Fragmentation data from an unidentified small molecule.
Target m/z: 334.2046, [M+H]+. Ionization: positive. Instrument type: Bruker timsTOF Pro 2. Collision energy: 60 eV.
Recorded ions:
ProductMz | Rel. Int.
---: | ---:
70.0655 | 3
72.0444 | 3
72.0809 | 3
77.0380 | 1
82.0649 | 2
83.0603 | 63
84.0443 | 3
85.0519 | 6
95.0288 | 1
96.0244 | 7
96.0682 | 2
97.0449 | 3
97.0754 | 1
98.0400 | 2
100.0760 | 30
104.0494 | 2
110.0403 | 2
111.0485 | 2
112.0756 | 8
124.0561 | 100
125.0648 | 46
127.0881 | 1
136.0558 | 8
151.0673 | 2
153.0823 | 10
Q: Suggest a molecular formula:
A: C17H24FN5O
Q: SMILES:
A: CC(NCC1OCCN(C)C1c1cncn1C)c1cncc(F)c1
Q: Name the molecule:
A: [1-(5-fluoropyridin-3-yl)ethyl]({[(2S,3S)-4-methyl-3-(1-methyl-1H-imidazol-5-yl)morpholin-2-yl]methyl})amine
